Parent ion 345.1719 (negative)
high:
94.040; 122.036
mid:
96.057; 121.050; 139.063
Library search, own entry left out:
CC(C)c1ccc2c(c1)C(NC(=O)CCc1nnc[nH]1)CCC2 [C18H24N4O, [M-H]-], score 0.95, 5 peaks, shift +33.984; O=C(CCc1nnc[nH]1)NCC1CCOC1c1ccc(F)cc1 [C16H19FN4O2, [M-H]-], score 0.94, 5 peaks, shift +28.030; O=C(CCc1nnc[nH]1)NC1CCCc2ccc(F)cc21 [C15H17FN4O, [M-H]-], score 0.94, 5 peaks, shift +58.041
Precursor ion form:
[M-H]-
Elemental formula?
C21H22N4O
For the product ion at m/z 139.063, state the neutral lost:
C16H14
Canonical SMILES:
O=C(CCc1nnc[nH]1)N1CCc2ccccc2C1Cc1ccccc1
MS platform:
Bruker timsTOF Pro 2
Which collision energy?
40 eV
Collision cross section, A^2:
202.6
